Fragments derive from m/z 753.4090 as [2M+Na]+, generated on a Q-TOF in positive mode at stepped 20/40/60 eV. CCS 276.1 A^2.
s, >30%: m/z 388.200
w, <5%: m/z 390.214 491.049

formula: C22H27N3O2
precursor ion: C44H54N6NaO4+
fragments: 388.200 C22H27N3NaO2+
